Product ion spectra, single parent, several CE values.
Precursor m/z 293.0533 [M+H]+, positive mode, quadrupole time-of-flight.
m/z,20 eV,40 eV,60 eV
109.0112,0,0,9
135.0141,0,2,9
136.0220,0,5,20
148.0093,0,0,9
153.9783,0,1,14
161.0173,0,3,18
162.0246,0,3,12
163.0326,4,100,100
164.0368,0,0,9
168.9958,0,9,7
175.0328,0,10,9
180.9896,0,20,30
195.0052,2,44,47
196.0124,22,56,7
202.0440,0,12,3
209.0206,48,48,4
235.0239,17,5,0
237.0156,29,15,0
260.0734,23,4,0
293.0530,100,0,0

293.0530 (C12H13N4OS2+) dominates at low energy and 163.0326 (C8H7N2S+) at high energy.
FRAGMENTS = 209.0206 C9H9N2S2+; 196.0124 C8H8N2S2+; 195.0052 C8H7N2S2+; 180.9896 C7H5N2S2+; 163.0326 C8H7N2S+; 162.0246 C8H6N2S+; 161.0173 C8H5N2S+
FORMULA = C12H12N4OS2
SMILES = Cc1nnc(CSc2ncnc3sc(C)c(C)c23)o1
